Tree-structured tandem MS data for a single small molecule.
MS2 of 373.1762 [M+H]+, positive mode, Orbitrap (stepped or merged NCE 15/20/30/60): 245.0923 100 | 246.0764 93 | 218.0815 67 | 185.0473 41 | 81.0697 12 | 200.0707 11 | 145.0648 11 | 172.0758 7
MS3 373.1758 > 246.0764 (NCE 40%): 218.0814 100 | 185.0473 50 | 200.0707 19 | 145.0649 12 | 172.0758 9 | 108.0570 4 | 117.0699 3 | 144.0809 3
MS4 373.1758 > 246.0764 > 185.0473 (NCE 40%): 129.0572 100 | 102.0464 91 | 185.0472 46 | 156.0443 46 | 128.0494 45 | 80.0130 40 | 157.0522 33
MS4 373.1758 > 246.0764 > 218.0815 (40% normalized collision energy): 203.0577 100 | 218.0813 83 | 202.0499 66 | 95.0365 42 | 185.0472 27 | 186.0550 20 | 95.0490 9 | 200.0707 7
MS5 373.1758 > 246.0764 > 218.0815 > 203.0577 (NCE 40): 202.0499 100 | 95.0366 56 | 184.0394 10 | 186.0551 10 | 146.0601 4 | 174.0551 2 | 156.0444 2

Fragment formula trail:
C20H25N2O5+ -(C7H13NO)-> C13H12NO4+ -(C2H5O2)-> C11H7NO2+
C20H25N2O5+ -(C7H13NO)-> C13H12NO4+ -(CO)-> C12H12NO3+ -(CH3)-> C11H9NO3+
Question: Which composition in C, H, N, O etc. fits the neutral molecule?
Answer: C20H24N2O5
Question: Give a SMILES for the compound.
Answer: COc1cccc(Oc2ccc(C(=O)NC3(CCO)CCOCC3)nc2)c1
